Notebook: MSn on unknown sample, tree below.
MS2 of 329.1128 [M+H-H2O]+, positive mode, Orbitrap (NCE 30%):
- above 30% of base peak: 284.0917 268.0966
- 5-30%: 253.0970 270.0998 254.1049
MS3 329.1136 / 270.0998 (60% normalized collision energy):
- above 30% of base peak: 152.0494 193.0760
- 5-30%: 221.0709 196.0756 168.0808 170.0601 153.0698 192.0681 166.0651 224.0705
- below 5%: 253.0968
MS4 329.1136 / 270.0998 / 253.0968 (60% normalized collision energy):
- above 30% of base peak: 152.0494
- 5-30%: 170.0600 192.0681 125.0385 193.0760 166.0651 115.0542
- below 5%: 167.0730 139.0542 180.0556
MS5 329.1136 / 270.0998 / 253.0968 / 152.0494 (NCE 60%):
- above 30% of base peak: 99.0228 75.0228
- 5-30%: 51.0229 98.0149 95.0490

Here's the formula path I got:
C17H17N2O5+, minus C2H3O2 gives C15H14N2O3+, minus HO gives C15H13N2O2+
Give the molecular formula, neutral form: C17H18N2O6
Compound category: Pyridines and derivatives / Hydropyridines
Known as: nifedipine
Structure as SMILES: COC(=O)C1=C(C)NC(C)=C(C(=O)OC)C1c1ccccc1[N+](=O)[O-]
